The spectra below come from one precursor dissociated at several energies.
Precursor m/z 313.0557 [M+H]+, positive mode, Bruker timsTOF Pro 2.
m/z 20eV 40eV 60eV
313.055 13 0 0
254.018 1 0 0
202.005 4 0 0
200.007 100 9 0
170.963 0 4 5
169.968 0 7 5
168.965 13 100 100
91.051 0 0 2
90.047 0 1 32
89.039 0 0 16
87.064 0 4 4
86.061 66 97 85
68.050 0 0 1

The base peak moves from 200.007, C8H11BrN+, at the lowest energy to 168.965, C7H6Br+, at the highest.
1. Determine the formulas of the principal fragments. 200.007 C8H11BrN+; 168.965 C7H6Br+; 90.047 C7H6+; 89.039 C7H5+; 86.061 C4H8NO+
2. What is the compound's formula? C13H17BrN2O2
3. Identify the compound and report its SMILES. CN(Cc1ccccc1Br)C(=O)C1COCCN1
